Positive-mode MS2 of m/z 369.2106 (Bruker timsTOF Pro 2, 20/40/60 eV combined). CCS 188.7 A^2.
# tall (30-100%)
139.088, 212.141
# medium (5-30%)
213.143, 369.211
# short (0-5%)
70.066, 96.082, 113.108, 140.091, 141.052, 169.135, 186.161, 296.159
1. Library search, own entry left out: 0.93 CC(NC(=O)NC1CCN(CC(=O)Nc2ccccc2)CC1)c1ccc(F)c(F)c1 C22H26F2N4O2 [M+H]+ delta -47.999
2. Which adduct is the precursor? [M+H]+
3. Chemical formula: C18H26F2N4O2
4. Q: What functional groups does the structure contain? amide; tertiary amine; urea; benzene ring; piperidine; aryl fluoride
5. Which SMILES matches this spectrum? CC(NC(=O)NC1CCN(CC(=O)N(C)C)CC1)c1ccc(F)c(F)c1
